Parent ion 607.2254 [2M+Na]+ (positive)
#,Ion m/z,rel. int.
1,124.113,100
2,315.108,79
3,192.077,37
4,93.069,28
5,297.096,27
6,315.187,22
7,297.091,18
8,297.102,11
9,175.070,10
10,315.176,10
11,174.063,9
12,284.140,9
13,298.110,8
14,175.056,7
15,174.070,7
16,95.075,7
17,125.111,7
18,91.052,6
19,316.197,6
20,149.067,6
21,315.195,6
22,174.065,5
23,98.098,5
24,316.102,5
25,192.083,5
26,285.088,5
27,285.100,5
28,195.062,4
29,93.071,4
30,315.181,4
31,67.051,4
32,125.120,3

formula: C13H16N4O4
precursor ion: C26H32N8NaO8+
fragments: 297.096 C13H14N4NaO3+; 174.065 C9H8N3O+
smiles: COC(=O)C(CO)NC(=O)c1cnn2c(C)cc(C)nc12
instrument: Bruker timsTOF Pro 2
collision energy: 60 eV
ccs: 241.8
